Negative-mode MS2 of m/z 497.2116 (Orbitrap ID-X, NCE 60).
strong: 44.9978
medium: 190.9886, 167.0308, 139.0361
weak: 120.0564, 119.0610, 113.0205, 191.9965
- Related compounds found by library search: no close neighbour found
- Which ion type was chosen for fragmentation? [M+HCOO]-
- Assigned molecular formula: C24H26F2N6O
- Enter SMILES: CC(NC(=O)CCc1ccc(F)c(F)c1)c1cncc(N2CCN(c3ccccn3)CC2)n1
